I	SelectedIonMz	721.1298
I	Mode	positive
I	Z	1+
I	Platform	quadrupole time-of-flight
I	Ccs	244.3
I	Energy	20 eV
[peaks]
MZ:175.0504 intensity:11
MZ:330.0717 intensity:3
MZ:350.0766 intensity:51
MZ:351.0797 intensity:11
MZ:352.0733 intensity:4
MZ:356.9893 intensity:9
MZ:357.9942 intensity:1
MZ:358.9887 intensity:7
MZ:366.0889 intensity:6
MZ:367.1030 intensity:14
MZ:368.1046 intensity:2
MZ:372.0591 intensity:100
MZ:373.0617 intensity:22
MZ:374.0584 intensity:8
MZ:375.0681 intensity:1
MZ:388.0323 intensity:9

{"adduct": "[2M+Na]+", "formula": "C16H13F2N3O2S", "precursor_ion": "C32H26F4N6NaO4S2+", "fragments": "175.0504 C9H7N2O2+", "smiles": "Cc1ccn(CC(=O)Nc2ccccc2SC(F)F)c(=O)c1C#N"}
